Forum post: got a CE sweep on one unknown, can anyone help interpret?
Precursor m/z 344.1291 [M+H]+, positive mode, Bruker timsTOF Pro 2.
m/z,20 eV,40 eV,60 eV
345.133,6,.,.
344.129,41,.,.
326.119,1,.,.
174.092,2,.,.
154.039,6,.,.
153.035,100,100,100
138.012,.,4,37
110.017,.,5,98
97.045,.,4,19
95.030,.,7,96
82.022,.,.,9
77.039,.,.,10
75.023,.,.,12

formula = C19H18FNO4
smiles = COc1ccc(F)cc1C(=O)N1CC(C(=O)O)C(c2ccccc2)C1
